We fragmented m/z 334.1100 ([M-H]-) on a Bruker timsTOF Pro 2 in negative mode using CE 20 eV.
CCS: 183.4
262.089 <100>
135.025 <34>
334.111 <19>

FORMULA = C17H18FNO5
SMILES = O=C(O)CCN(C(=O)c1cc2cc(F)ccc2o1)C1CCOCC1
